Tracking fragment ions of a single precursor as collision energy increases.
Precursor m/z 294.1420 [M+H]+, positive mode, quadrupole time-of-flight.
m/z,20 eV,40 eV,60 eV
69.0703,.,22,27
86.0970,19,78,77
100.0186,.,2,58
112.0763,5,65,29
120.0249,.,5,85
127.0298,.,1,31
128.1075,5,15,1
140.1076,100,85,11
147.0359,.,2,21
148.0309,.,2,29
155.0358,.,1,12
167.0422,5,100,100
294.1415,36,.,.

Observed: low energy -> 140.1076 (C8H14NO+) base peak; high energy -> 167.0422 (C8H5F2N2+) base peak.
- Which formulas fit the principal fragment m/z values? 167.0422 C8H5F2N2+, 140.1076 C8H14NO+, 128.1075 C7H14NO+, 120.0249 C7H3FN+, 112.0763 C6H10NO+, 100.0186 C7H2N+, 86.0970 C5H12N+, 69.0703 C5H9+
- Which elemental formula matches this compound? C15H17F2N3O
- 2D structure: N#Cc1cc(F)c(NCCC(=O)N2CCCCC2)c(F)c1
